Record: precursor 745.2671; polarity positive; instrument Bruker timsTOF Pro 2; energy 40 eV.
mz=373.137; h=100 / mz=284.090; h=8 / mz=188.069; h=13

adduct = [2M+H]+
formula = C17H19F3N2O4
fragments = 373.137 C17H20F3N2O4+, 284.090 C14H13F3NO2+
smiles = CN(CC(=O)O)C(=O)C1CCC(=O)N(C)C1c1ccc(C(F)(F)F)cc1
